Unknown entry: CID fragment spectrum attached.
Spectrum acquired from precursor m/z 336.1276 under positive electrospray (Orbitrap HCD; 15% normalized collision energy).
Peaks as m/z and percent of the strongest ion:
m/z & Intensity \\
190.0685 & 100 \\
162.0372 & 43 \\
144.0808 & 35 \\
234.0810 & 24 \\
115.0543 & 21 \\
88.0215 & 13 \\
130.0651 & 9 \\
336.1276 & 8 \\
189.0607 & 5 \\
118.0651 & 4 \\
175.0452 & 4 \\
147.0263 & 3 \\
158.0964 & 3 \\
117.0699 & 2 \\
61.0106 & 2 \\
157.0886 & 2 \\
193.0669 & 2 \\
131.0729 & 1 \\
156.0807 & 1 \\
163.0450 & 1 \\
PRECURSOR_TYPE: [M+H]+. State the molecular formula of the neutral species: C18H17N5S. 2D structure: C(#Cc1ccccc1)CNCCSc1nnnn1-c1ccccc1.
